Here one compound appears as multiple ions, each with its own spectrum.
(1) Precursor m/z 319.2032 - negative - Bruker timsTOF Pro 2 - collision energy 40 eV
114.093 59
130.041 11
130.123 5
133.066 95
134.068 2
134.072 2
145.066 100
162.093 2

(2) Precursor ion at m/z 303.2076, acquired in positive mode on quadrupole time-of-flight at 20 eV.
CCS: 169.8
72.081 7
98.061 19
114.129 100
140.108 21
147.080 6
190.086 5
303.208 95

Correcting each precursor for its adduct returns 320.2105 from 319.2032 as [M-H]-; 320.2109 from 303.2076 as [M+H-H2O]+.
1. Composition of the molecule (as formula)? C18H28N2O3
2. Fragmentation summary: from the [M-H]- precursor, 145.066 C10H9O-; 133.066 C9H9O-; 130.123 C7H16NO-; 130.041 C9H6O-; 114.093 C6H12NO-
3. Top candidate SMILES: CC(C)N(CC(C)(C)O)C(=O)NCC1CCOc2ccccc21
